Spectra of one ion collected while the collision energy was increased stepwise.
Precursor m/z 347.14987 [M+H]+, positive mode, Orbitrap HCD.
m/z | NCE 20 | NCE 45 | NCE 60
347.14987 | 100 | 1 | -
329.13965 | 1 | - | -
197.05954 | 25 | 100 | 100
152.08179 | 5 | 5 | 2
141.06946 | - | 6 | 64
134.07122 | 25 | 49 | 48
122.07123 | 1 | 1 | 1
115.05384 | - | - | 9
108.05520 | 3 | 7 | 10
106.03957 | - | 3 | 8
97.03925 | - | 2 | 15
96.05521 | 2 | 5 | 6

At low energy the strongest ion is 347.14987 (C20H19N4O2+), but at high energy 197.05954 (C13H9O2+) outgrows it.
- What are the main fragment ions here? 197.05954 C13H9O2+, 141.06946 C11H9+, 134.07122 C7H8N3+, 108.05520 C5H6N3+, 97.03925 C4H5N2O+
- Identify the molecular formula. C20H18N4O2
- Structure, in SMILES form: O=C(c1ccc(Oc2ccccc2)cc1)N1CC(Nc2ncccn2)C1
